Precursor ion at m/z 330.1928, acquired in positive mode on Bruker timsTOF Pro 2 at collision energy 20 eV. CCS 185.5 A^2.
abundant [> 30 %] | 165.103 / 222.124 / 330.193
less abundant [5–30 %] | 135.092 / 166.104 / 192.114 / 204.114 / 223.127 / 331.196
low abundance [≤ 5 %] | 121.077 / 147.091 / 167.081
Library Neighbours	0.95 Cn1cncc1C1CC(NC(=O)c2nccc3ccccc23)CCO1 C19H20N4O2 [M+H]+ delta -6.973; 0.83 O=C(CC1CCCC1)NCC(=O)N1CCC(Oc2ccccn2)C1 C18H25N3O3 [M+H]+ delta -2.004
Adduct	[M+H]+
Formula	C17H23N5O2
Fragments	222.124 C11H16N3O2+, 165.103 C9H13N2O+, 135.092 C8H11N2+
Groups	amide; pyridine; imidazole
Smiles	CN(C)c1ccnc(C(=O)NC2CCOC(c3cncn3C)C2)c1
